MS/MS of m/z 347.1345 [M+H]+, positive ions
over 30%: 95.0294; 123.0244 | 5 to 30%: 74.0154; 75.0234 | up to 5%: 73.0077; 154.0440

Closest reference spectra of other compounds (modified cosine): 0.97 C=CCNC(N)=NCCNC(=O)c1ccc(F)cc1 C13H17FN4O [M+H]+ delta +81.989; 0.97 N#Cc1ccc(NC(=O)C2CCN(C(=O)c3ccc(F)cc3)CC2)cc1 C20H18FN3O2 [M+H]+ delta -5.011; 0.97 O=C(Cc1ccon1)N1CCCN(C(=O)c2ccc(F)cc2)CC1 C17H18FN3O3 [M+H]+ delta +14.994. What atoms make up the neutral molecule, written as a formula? C17H19FN4OS. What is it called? 1-(4-fluorobenzoyl)-4-[6-(methylsulfanyl)pyrazin-2-yl]-1,4-diazepane. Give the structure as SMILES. CSc1cncc(N2CCCN(C(=O)c3ccc(F)cc3)CC2)n1. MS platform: Bruker timsTOF Pro 2. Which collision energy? 60 eV. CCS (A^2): 176.6.
